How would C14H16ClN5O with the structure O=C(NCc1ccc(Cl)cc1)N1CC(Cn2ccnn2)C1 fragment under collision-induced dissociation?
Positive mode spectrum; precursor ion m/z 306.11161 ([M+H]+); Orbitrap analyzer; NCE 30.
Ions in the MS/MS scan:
Ion m/z	Intensity
56.04948	13
70.06504	24
82.06503	3
110.07118	6
122.07116	11
125.01518	100
139.09773	11
140.02606	8
165.04663	7
165.07712	17
237.07895	3
306.11172	24
